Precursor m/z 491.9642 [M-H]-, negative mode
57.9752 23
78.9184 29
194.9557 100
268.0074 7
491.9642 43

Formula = C22H12BrN3O4S
Precursor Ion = C22H11BrN3O4S-
Fragments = 268.0074 C14H6NO3S-, 194.9557 C7H4BrN2-, 78.9184 Br-, 57.9752 CNS-
Name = Bioymifi
Smiles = N=C1SC(=Cc2ccc(-c3ccc4c(c3)C(=O)NC4=O)o2)C(=O)N1c1ccc(Br)cc1
Instrument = Orbitrap ID-X
Collision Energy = stepped or merged NCE 20/30/60
